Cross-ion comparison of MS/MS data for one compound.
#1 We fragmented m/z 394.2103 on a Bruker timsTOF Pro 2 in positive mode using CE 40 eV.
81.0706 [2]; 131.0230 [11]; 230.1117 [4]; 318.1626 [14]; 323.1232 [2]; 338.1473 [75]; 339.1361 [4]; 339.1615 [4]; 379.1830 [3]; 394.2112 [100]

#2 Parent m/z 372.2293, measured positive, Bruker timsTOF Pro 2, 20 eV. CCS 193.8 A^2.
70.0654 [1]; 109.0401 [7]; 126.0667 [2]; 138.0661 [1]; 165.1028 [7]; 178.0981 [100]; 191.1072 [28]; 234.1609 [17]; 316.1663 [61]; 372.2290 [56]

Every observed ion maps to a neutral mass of 371.2211 from 394.2103 as [M+Na]+, 371.2220 from 372.2293 as [M+H]+.
Question: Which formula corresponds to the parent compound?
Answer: C21H29N3O3
Question: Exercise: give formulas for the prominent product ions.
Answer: from the [M+H]+ precursor, 316.1663 C17H22N3O3+; 234.1609 C13H20N3O+; 191.1072 C12H15O2+; 178.0981 C9H12N3O+; 165.1028 C9H13N2O+
Question: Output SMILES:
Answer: COc1ccc(C2CCCN2C(=O)c2cc(C)n(C(C)(C)C)n2)cc1OC
